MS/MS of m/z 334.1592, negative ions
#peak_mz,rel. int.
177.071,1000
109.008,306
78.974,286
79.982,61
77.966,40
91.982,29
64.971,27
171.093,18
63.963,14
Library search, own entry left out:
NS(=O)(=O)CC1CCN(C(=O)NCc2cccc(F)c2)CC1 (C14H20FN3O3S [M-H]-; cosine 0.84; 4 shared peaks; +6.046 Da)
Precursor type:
[M-H]-
Top-ranked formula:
C17H25N3O2S
Precursor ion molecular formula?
C17H24N3O2S-
Top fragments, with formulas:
109.008 C9H-; 79.982 H2NO2S-; 78.974 HNO2S-
Neutral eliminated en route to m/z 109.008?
C8H23N3O2S
Compound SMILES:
Cc1cccc2[nH]cc(CCNS(=O)(=O)N(C)C(C)C3CC3)c12
MS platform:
Bruker timsTOF Pro 2
Collision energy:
40 eV
Collision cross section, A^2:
173.2
